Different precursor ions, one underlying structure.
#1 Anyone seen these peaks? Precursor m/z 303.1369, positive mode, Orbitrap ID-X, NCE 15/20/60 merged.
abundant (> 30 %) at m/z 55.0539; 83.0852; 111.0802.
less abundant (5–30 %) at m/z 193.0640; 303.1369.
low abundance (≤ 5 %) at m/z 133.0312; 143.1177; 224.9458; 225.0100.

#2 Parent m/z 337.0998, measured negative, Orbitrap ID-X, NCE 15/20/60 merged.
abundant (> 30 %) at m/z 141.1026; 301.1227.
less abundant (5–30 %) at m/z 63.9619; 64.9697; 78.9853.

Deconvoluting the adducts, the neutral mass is 302.1296 from 303.1369 as [M+H]+, 302.1304 from 337.0998 as [M+Cl]-.
Formula: C13H22N2O4S
Fragments: from the [M+Cl]- precursor, 301.1227 C13H21N2O4S-, 78.9853 CH3O2S-, 64.9697 HO2S-, 63.9619 O2S-
Smiles: O=C(CC1CCS(=O)(=O)C1)NNC(=O)C1CCCCC1
